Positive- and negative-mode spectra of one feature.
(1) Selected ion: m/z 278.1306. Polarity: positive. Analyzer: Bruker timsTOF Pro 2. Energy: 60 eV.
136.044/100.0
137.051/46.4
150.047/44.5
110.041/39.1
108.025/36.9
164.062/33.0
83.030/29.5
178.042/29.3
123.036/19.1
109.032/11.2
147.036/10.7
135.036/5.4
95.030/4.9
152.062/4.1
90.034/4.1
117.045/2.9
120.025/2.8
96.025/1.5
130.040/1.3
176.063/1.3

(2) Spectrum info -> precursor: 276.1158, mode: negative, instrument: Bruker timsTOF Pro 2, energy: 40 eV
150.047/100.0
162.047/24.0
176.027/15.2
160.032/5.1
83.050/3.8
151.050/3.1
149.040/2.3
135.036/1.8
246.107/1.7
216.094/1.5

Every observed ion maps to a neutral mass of 277.1233 from 278.1306 as [M+H]+; 277.1231 from 276.1158 as [M-H]-.
Which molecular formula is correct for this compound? C14H16FN3O2. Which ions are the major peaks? from the [M+H]+ precursor, 178.042 C8H5FN3O+; 164.062 C8H7FN3+; 150.047 C7H5FN3+; 137.051 C7H6FN2+; 136.044 C7H5FN2+. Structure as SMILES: CC(C)C1(C(=O)Nc2nc3ccc(F)cc3[nH]2)COC1.
